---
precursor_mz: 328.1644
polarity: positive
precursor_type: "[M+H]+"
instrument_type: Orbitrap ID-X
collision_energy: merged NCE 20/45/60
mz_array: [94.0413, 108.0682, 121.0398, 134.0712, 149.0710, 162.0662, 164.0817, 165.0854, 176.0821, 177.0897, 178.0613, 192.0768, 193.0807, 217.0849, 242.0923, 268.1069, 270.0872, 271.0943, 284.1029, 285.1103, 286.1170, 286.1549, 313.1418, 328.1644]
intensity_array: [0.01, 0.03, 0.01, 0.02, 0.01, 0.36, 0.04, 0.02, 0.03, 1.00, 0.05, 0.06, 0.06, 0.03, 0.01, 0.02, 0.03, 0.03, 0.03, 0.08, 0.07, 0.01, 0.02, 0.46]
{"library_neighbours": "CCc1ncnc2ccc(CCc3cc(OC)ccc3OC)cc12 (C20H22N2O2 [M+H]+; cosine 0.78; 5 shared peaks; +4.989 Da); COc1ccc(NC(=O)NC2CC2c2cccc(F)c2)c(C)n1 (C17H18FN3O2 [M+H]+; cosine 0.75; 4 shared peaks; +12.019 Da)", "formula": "C18H21N3O3", "smiles": "O(c1cccc(OCCC)c1)c1cc2c(cc1N)n(C)c(=O)n2C"}
